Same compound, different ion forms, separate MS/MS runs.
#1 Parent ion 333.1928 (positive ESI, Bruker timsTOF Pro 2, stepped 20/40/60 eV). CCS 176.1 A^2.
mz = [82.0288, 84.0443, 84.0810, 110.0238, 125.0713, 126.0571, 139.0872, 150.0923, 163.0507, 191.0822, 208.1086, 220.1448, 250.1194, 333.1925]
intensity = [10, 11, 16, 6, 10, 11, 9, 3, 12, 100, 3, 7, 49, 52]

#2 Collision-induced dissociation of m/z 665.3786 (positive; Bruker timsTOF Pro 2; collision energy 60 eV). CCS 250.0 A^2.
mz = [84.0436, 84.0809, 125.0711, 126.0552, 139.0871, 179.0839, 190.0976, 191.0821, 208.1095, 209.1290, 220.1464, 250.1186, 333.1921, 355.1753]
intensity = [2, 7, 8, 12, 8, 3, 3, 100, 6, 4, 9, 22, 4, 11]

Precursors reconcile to 332.1855 from 333.1928 as [M+H]+, 332.1857 from 665.3786 as [2M+H]+.
FORMULA: C17H24N4O3
FRAGMENTS: from the [M+H]+ precursor, 191.0822 C10H11N2O2+; 163.0507 C8H7N2O2+; 126.0571 C6H8NO2+; 84.0810 C5H10N+; 84.0443 C4H6NO+
SMILES: C1C(C(=O)N2CCCCC2c2nnc(C3CCC3)o2)CN1C(C)=O
